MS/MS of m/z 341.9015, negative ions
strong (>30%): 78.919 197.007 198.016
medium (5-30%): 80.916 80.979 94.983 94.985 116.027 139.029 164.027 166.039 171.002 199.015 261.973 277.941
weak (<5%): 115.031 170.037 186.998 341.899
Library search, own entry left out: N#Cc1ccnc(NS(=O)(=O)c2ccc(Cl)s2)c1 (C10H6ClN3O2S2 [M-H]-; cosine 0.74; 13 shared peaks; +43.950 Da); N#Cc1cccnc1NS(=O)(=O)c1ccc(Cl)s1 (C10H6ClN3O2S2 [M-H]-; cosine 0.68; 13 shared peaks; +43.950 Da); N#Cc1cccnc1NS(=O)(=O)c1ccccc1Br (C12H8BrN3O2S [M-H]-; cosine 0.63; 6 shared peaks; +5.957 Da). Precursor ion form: [M-H]-. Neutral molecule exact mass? 342.9085. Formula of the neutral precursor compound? C10H6BrN3O2S2. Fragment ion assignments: 116.027 C6H2N3-; 78.919 Br-. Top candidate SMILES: N#Cc1ccnc(NS(=O)(=O)c2ccc(Br)s2)c1. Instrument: Bruker timsTOF Pro 2. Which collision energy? 40 eV. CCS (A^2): 161.5.
